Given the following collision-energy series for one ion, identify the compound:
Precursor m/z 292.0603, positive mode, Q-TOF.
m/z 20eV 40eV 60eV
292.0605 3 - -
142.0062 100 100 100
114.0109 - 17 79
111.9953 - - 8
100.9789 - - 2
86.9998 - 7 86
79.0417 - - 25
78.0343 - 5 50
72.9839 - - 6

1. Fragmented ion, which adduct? [M+H]+
2. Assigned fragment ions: 142.0062 C6H5ClNO+, 114.0109 C5H5ClN+, 79.0417 C5H5N+, 78.0343 C5H4N+
3. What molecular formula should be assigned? C12H10ClN5O2
4. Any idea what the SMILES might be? Cn1cc(Cl)cc1C(=O)Nc1nnc(-c2ccco2)[nH]1
5. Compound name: 4-chloro-N-[5-(furan-2-yl)-4H-1,2,4-triazol-3-yl]-1-methyl-1H-pyrrole-2-carboxamide
